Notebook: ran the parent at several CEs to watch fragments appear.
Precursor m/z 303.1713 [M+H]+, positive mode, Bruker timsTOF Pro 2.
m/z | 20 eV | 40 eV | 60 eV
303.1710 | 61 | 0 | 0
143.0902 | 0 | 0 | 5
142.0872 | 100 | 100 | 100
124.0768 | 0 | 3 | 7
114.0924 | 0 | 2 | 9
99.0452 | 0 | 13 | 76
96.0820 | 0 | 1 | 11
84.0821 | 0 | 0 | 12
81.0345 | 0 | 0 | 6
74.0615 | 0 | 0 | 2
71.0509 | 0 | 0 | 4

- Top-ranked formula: C17H22N2O3
- Connectivity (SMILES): O=C(O)C1CCCN(CC(=O)N2CCCc3ccccc32)C1
